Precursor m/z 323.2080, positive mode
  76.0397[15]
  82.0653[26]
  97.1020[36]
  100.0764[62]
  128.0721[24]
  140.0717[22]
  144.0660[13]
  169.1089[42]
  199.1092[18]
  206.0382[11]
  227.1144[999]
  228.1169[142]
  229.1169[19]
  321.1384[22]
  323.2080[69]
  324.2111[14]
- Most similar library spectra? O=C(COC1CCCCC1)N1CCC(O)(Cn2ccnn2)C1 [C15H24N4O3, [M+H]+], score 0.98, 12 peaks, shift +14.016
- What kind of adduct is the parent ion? [M+H]+
- So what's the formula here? C16H26N4O3
- Annotated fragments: 227.1144 C9H15N4O3+; 169.1089 C7H13N4O+; 100.0764 C5H10NO+
- Top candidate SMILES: CC1CCC(OCC(=O)N2CCC(O)(Cn3ccnn3)C2)CC1
- Instrument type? Bruker timsTOF Pro 2
- Collision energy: 20 eV
- CCS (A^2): 180.3
